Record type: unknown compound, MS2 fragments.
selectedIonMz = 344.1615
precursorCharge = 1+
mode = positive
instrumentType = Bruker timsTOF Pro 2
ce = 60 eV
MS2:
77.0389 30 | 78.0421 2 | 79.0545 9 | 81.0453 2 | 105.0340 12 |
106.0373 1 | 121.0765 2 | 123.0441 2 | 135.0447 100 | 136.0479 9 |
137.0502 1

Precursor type [M+H]+; M(neutral) = 344.1615 - 1.0073 = 343.1542 Da.
Candidates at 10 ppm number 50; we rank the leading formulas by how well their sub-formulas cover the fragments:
C15H22FN3O5 -0.4 ppm, 100%
C11H21N9O2S +1.0 ppm, 100%
C18H21N3O4 +3.0 ppm, 99%
Result: C18H21N3O4 (+3.0 ppm, RDBE 10). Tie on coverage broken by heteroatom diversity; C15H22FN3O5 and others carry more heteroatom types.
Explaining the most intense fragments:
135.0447 C8H7O2+, loss of C10H15N3O2; methylenedioxybenzyl or methoxybenzoyl
105.0340 C7H5O+, loss of C11H17N3O3
79.0545 C6H7+, loss of C12H15N3O4
77.0389 C6H5+, loss of C12H17N3O4; phenyl
Each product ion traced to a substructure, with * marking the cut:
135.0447 *Cc1ccc2c(c1)OCO2
The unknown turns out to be (2R,3R)-N-[(1,3-dioxaindan-5-yl)methyl]-N-methyl-2-(1H-pyrazol-4-yl)oxane-3-carboxamide; its formula is C18H21N3O4 and its SMILES is CN(Cc1ccc2c(c1)OCO2)C(=O)C1CCCOC1c1cn[nH]c1.
